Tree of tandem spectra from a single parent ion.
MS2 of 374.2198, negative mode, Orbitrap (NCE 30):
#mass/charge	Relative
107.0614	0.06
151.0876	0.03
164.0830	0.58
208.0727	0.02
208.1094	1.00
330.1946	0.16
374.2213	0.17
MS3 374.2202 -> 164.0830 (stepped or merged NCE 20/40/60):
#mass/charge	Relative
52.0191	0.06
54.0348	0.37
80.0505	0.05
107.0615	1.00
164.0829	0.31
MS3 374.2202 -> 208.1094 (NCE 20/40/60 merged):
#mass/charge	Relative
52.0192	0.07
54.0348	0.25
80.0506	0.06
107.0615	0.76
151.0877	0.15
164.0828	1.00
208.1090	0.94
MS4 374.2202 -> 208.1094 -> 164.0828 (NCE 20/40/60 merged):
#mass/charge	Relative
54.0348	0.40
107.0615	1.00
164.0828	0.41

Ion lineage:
C19H28N5O3- -(C11H18N2O2)-> C8H10N3O-
C19H28N5O3- -(C9H14N2O)-> C10H14N3O2- -(C2H4O)-> C8H10N3O-
1. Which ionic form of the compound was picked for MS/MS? [M-H]-
2. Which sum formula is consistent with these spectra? C19H29N5O3
3. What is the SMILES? COCCn1nc(C)c(CN(C)C(=O)c2n[nH]c3c2CC(C)OC3C)c1C
